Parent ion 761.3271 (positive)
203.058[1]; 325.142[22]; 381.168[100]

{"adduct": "[2M+H]+", "neutral_mass": "380.1597", "formula": "C19H20N6O3", "precursor_ion": "C38H41N12O6+", "smiles": "CCC(=O)Nc1ccc(NC(=O)c2cnn(-c3ccc(=O)[nH]n3)c2C)cc1C", "name": "5-methyl-N-(3-methyl-4-propanamidophenyl)-1-(6-oxo-1,6-dihydropyridazin-3-yl)-1H-pyrazole-4-carboxamide", "instrument": "Bruker timsTOF Pro 2", "collision_energy": "40 eV", "ccs": "273.4"}
